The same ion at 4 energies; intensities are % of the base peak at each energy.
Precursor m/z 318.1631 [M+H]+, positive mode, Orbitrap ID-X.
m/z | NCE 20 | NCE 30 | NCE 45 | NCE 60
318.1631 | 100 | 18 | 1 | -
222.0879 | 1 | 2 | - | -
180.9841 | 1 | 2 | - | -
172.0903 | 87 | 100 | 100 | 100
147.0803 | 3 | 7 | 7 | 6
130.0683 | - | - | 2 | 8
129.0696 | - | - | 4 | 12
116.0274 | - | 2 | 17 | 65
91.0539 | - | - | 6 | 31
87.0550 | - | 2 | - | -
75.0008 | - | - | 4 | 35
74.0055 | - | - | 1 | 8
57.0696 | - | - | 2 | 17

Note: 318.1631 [C17H24N3OS+] is the top peak at low CE, replaced by 172.0903 [C7H14N3S+] once the energy is high.
Major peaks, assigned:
172.0903 C7H14N3S+, 129.0696 C10H9+, 116.0274 C3H6N3S+, 91.0539 C7H7+, 57.0696 C4H9+
Neutral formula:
C17H23N3OS
Proposed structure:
c1(CCCC(=O)Nc2nnc(CC(C)(C)C)s2)ccccc1
